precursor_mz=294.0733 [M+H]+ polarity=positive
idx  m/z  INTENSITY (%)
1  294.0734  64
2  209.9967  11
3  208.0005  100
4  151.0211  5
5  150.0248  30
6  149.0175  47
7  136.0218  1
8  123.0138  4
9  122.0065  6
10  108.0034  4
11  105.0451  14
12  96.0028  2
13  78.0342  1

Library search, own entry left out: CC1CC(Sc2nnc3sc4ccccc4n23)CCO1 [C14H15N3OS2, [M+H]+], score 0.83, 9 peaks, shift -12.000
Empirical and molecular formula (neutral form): C13H15N3OS2
Top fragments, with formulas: 208.0005 C8H6N3S2+
Structure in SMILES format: CC(C)(CO)CSc1nnc2sc3ccccc3n12
Instrument: Bruker timsTOF Pro 2
CE: stepped 20/40/60 eV
CCS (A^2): 162.2
